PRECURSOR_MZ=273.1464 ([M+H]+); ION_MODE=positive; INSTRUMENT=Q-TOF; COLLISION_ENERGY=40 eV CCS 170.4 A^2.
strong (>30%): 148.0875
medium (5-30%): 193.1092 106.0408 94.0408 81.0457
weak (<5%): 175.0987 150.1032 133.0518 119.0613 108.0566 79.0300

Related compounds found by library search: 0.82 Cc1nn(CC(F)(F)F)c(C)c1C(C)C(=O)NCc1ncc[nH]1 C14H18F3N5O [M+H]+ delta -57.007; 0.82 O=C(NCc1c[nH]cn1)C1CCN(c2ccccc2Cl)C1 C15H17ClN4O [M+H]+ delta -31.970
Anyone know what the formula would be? C13H16N6O
What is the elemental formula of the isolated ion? C13H17N6O+
Name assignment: N-[(1H-imidazol-2-yl)methyl]-2-(pyrrolidin-1-yl)pyrimidine-4-carboxamide
Structural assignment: O=C(NCc1ncc[nH]1)c1ccnc(N2CCCC2)n1
